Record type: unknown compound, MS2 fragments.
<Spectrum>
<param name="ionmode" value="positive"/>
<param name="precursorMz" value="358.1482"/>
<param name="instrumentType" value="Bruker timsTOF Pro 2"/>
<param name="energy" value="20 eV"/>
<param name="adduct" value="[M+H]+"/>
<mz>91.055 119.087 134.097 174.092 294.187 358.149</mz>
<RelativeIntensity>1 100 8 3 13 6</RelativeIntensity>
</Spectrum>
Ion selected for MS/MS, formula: C20H24NO3S+. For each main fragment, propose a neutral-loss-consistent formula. 174.092 C11H12NO+, 134.097 C9H12N+, 119.087 C9H11+. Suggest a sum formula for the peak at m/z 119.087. C9H11+. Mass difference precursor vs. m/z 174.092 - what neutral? C9H12O2S. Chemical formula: C20H23NO3S. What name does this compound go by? 2-[(2,5-dimethylphenyl)methanesulfonyl]-1-(1,2,3,4-tetrahydroisoquinolin-2-yl)ethan-1-one. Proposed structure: Cc1ccc(C)c(CS(=O)(=O)CC(=O)N2CCc3ccccc3C2)c1.
